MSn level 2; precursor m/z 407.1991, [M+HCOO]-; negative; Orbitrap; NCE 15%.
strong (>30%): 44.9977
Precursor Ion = C21H28FN2O5-
Formula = C20H27FN2O3
Rdbe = 8
Groups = amide; alcohol; benzene ring; piperazine; aryl fluoride
Smiles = CC(O)C(=O)N1CCN(C(=O)C2(c3ccc(F)cc3)CCCCC2)CC1
